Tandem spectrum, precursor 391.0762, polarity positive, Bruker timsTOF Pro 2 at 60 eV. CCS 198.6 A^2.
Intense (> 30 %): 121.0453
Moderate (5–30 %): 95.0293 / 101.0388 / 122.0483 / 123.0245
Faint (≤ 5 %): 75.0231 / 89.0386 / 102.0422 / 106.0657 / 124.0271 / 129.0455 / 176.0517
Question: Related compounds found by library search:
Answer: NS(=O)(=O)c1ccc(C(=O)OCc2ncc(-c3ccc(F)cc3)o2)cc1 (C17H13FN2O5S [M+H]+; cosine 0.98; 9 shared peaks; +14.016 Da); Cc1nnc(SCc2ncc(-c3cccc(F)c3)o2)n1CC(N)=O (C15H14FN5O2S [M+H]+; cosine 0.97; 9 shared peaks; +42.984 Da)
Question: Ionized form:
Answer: [M+H]+
Question: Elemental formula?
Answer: C18H15FN2O5S
Question: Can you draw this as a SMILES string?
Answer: Cc1ccc(S(N)(=O)=O)cc1C(=O)OCc1ncc(-c2ccc(F)cc2)o1
